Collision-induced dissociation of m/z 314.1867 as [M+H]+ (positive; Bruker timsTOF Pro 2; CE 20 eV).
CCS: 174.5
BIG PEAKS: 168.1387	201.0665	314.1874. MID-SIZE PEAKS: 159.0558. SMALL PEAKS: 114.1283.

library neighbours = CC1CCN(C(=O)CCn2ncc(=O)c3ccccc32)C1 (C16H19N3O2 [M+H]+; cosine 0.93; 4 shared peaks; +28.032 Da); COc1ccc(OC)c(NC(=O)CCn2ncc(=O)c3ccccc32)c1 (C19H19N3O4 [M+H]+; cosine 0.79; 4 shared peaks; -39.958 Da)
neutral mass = 313.1790
formula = C18H23N3O2
smiles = CC1CCCN(C(=O)CCn2ncc(=O)c3ccccc32)CC1
